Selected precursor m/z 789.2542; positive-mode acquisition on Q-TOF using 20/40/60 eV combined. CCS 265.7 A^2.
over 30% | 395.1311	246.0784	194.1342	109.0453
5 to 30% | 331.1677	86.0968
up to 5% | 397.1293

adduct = [2M+H]+
formula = C16H19FN6O3S
groups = sulfonamide; benzene ring; aryl fluoride
name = 1-(2-fluorophenyl)-N-{3-methyl-1-[3-(4H-1,2,4-triazol-3-yl)-1,2,4-oxadiazol-5-yl]butyl}methanesulfonamide
smiles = CC(C)CC(NS(=O)(=O)Cc1ccccc1F)c1nc(-c2nnc[nH]2)no1
